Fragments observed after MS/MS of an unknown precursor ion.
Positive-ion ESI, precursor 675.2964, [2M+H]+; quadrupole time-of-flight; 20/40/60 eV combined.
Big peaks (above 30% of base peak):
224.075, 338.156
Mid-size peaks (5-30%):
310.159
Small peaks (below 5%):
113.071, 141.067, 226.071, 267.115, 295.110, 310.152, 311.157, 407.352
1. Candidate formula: C16H23N3O3S
2. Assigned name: 2,2-dimethyl-N-[4-methyl-5-(2-methyl-3-oxopiperazine-1-carbonyl)thiophen-2-yl]propanamide
3. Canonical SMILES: Cc1cc(NC(=O)C(C)(C)C)sc1C(=O)N1CCNC(=O)C1C
